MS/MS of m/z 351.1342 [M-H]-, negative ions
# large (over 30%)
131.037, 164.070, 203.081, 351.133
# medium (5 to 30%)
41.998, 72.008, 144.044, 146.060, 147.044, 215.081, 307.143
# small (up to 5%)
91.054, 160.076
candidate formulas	C13H17FN8O3 (+2.0 ppm), C20H20N2O4 (-2.4 ppm), C10H21ClF4N6O (+3.8 ppm), C9H21F4N6O2P (+4.3 ppm), C18H19F3N2O2 (+4.6 ppm); 37 CHNOPSFCl formulas within 5 ppm
formula	C20H20N2O4
neutral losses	CO2 (carbon dioxide) to 307.143
class	Amino acids, peptides, and analogues
smiles	COc1ccc2c(ccn2CC(=O)NC(Cc2ccccc2)C(=O)O)c1
instrument	Orbitrap ID-X
collision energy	stepped or merged NCE 20/30/60
